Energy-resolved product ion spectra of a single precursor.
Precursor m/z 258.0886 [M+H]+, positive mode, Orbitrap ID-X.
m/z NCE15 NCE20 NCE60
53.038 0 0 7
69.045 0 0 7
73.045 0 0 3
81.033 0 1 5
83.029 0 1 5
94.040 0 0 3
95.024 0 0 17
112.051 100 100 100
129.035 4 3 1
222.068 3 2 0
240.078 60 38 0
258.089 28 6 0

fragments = 240.078 C10H11FN3O3+; 112.051 C4H6N3O+; 95.024 C4H3N2O+
formula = C10H12FN3O4
class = Nucleoside and nucleotide analogues / Cyclopentyl nucleosides
smiles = Nc1ccn(C2C(F)=C(CO)C(O)C2O)c(=O)n1
